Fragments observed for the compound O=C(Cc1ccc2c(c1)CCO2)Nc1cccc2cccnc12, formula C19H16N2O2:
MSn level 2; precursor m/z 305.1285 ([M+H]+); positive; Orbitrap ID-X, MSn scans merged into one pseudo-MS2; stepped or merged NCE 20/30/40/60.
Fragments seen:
strong (>30%): 133.0649 [C9H9O+] 145.0760 [C9H9N2+] 305.1289 [C19H17N2O2+]
medium (5-30%): 79.0541 [C6H7+] 91.0541 [C7H7+] 95.0490 105.0699 [C8H9+] 117.0572 [C8H7N+] 128.0493 [C9H6N+] 287.1185 [C19H15N2O+]
weak (<5%): 75.0228 [C6H3+] 77.0384 [C6H5+] 103.0542 [C8H7+] 118.0650 [C8H8N+] 129.0445 144.0681 [C9H8N2+]
